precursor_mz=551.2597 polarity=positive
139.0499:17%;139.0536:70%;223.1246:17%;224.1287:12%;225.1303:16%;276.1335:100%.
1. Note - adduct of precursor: [2M+H]+
2. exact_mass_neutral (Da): 275.1270
3. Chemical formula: C14H17N3O3
4. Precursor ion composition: C28H35N6O6+
5. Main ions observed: 276.1335 C14H18N3O3+, 139.0499 C6H7N2O2+
6. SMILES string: Cc1noc(C)c1C(C)(C)NC(=O)c1cncc(O)c1
7. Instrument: Bruker timsTOF Pro 2
8. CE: 40 eV
9. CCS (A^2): 224.0
